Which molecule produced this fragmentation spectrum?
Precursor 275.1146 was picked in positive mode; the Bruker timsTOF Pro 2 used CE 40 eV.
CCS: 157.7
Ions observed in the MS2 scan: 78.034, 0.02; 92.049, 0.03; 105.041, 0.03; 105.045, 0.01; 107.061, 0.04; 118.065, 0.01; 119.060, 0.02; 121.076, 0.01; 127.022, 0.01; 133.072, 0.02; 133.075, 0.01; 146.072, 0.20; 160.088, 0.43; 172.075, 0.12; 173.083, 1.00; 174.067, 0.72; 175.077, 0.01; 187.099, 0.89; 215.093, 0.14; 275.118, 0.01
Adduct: [M+H-H2O]+
Formula: C13H16N4O4
Smiles: COC(=O)C(CO)NC(=O)c1cnn2c(C)cc(C)nc12
